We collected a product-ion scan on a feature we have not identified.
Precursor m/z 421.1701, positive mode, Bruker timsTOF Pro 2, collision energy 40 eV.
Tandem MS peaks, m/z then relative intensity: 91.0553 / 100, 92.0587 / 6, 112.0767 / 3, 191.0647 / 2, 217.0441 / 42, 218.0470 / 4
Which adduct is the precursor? [M+H]+
State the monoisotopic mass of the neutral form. 420.1620
Precursor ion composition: C23H25N4O2S+
Label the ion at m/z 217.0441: C11H9N2OS+
Precursor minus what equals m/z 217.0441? C12H16N2O
From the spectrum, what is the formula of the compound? C23H24N4O2S
In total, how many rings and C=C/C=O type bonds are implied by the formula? 14
Identify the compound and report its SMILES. O=C(N=c1sccn1Cc1ccccc1)C1CCN(C(=O)Nc2ccccc2)CC1
Any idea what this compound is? N4-(3-benzyl-2,3-dihydro-1,3-thiazol-2-ylidene)-N1-phenylpiperidine-1,4-dicarboxamide
